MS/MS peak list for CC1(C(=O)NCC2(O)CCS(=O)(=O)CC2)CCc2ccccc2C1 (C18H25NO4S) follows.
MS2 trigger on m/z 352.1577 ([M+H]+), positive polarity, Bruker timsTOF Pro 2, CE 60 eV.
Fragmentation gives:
81.0708	2	C6H9+
91.0552	34	C7H7+
103.0547	3	C8H7+
105.0705	19	C8H9+
115.0546	13	C9H7+
116.0624	10	C9H8+
117.0703	59	C9H9+
128.0628	9	C10H8+
129.0707	9	C10H9+
130.0782	30	C10H10+
143.0858	13	C11H11+
145.1016	100	C11H13+
162.0591	2	C6H12NO2S+
CCS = 178.2
